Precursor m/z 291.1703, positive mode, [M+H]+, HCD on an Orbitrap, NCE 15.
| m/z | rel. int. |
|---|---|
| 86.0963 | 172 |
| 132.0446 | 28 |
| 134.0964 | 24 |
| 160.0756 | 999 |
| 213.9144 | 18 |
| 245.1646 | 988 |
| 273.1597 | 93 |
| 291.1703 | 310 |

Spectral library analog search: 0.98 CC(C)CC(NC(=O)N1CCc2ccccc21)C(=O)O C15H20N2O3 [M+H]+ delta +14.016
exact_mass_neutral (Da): 290.1630
Candidate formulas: C16H22N2O3 (-0.1 ppm), C9H22N8OS (-2.4 ppm), C10H23N6O2P (+3.5 ppm); 7 CHNOPSFCl formulas within 5 ppm
Neutral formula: C16H22N2O3
What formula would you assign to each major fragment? 273.1597 C16H21N2O2+, 245.1646 C15H21N2O+, 160.0756 C10H10NO+, 86.0963 C5H12N+
In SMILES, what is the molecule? CCC(C)C(NC(=O)N1CCCc2ccccc21)C(=O)O
